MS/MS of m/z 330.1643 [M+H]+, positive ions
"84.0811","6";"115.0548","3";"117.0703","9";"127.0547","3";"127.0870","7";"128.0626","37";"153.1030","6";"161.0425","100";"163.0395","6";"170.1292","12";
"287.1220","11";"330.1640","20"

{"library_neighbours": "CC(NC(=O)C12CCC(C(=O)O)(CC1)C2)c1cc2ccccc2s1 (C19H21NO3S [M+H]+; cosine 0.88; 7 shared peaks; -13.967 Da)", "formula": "C18H23N3OS", "smiles": "CC(NC(=O)NCC1=CCN(C)CC1)c1cc2ccccc2s1", "instrument": "Bruker timsTOF Pro 2", "collision_energy": "stepped 20/40/60 eV", "ccs": "170.2"}
